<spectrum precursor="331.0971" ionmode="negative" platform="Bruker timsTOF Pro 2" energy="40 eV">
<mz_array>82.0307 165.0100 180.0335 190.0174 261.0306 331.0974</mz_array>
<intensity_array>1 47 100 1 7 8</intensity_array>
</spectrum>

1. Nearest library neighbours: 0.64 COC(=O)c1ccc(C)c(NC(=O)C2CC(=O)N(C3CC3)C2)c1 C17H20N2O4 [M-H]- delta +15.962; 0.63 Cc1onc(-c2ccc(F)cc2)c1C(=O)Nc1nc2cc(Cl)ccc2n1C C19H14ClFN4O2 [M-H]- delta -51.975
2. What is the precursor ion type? [M-H]-
3. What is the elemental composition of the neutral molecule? C16H17ClN4O2
4. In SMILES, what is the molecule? Cn1c(NC(=O)C2CC(=O)N(C3CC3)C2)nc2cc(Cl)ccc21
